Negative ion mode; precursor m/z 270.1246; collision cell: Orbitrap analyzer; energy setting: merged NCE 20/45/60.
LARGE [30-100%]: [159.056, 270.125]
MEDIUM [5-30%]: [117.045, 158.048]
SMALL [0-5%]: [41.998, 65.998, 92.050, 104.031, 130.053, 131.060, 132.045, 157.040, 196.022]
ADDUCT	[M-H]-
NEUTRAL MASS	271.1321
FRAGMENTS	159.056 C9H7N2O-; 158.048 C9H6N2O-; 65.998 C3NO-
FORMULA	C15H17N3O2
RDBE	9
SMILES	c1ccc(NC(=O)CC2CCNC2)cc1-c1cnco1
